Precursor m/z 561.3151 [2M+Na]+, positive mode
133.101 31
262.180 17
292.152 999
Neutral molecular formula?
C14H23NO4
Detected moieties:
carboxylic acid; amide
Any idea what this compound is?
2-{1-[2-(cyclopropylmethoxy)acetyl]azepan-4-yl}acetic acid
Canonical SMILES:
C1CN(C(=O)COCC2CC2)CCCC1CC(=O)O
Instrument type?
Bruker timsTOF Pro 2
CE:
40 eV
CCS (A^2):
227.8
